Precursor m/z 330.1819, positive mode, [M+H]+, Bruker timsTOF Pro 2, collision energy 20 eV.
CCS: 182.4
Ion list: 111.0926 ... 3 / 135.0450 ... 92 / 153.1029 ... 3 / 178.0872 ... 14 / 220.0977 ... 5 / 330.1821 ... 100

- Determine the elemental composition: C18H23N3O3
- What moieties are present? amide; methoxy; benzene ring; morpholine; pyrazole
- Deduced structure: COc1ccc(C(=O)N2CCOCC2c2c(C)nn(C)c2C)cc1
- Compound: 4-(4-methoxybenzoyl)-3-(1,3,5-trimethyl-1H-pyrazol-4-yl)morpholine
